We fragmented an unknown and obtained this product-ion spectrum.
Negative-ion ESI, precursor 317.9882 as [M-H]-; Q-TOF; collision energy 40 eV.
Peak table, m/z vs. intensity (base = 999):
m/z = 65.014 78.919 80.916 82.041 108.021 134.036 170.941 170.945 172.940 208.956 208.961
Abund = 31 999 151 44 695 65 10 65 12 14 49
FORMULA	C13H10BrN3O2
SMILES	O=C(Nc1cc[nH]n1)C1=Cc2cc(Br)ccc2OC1
NAME	6-bromo-N-(1H-pyrazol-3-yl)-2H-chromene-3-carboxamide
